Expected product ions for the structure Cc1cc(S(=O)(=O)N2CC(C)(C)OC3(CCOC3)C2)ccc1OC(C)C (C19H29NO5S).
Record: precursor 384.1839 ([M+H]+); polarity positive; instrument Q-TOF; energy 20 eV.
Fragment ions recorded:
strong (>30%): 171.126 [C9H17NO2+] 197.063 [C10H13O2S+] 213.058 [C10H13O3S+] 384.185 [C19H30NO5S+]
medium (5-30%): 84.081 [C5H10N+] 154.123 [C9H16NO+] 155.017 [C7H7O2S+] 296.132 [C15H22NO3S+]
